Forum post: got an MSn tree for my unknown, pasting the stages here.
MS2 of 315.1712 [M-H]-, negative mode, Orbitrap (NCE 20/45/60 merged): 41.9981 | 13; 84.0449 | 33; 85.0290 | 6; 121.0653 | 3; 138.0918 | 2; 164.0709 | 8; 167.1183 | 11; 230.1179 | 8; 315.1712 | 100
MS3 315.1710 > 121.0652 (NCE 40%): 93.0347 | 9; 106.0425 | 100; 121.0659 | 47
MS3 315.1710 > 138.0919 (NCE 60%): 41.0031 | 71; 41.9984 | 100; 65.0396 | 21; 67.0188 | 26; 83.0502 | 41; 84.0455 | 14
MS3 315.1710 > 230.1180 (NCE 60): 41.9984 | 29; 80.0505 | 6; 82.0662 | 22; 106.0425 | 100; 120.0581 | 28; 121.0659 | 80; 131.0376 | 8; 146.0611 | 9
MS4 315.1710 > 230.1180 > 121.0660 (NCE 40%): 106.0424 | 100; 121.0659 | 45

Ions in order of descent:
C18H23N2O3- -(C10H14N2O2)-> C8H9O-
C18H23N2O3- -(C10H11NO2)-> C8H12NO-
C18H23N2O3- -(C4H7NO)-> C14H16NO2- -(C6H7NO)-> C8H9O-
Q: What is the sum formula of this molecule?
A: C18H24N2O3
Q: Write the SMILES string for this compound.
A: CCc1ccc(O)c(C(=O)N2CCC(NC(=O)C3CC3)CC2)c1
